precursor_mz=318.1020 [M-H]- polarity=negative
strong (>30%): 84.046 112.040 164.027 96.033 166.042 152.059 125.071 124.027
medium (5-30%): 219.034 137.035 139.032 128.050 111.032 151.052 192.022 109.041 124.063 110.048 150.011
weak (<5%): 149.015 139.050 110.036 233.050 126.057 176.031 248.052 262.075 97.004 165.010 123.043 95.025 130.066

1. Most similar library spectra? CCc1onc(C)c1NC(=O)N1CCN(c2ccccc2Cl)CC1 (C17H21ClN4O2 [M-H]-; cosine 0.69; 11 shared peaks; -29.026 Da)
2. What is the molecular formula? C16H18ClN3O2
3. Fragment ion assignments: 192.022 C10H7ClNO-, 166.042 C9H9ClN-, 164.027 C9H7ClN-, 151.052 C7H7N2O2-, 137.035 C6H5N2O2-, 128.050 C9H6N-, 125.071 C6H9N2O-, 84.046 C4H6NO-
4. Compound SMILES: c1cc2c(cc1Cl)CCN(C(=O)Nc1c(C)noc1CC)C2
5. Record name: 6-chloro-N-(5-ethyl-3-methyl-1,2-oxazol-4-yl)-1,2,3,4-tetrahydroisoquinoline-2-carboxamide
6. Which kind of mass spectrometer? Bruker timsTOF Pro 2
7. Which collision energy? 40 eV
8. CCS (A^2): 178.9
